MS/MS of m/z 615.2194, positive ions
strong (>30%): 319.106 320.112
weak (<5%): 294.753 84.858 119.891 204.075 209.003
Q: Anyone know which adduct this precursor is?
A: [2M+Na]+
Q: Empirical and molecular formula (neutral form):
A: C17H16N2O3
Q: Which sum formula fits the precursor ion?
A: C34H32N4NaO6+
Q: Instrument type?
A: Bruker timsTOF Pro 2
Q: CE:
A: 40 eV
Q: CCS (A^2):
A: 231.7
